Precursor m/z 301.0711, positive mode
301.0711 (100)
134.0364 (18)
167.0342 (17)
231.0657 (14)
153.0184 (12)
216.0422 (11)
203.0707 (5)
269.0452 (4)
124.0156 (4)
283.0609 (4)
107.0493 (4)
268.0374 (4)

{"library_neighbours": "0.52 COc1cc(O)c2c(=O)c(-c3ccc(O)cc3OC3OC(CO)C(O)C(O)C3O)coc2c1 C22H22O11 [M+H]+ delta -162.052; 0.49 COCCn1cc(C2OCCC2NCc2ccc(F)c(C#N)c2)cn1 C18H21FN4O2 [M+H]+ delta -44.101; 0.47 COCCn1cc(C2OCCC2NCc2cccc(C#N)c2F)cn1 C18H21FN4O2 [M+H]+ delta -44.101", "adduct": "[M+H]+", "formula": "C16H12O6", "fragments": "283.0609 C16H11O5+; 269.0452 C15H9O5+; 268.0374 C15H8O5+; 153.0184 C7H5O4+; 134.0364 C8H6O2+", "neutral_losses": "H2O (water) to 283.0609; CH4O (methanol) to 269.0452", "diagnostic_ions": "153.0184 = flavonoid A-ring RDA ion (1,3A+)", "np_class": "Shikimates and Phenylpropanoids > Isoflavonoids > Isoflavones", "groups": "phenol, methoxy, benzene ring", "name": "Barpisoflavone A", "smiles": "COc1cc(O)cc2occ(-c3ccc(O)cc3O)c(=O)c12", "main_family": "Fabaceae", "instrument": "Orbitrap ID-X, MSn scans merged into one pseudo-MS2", "collision_energy": "stepped or merged NCE 20/40/45/60"}
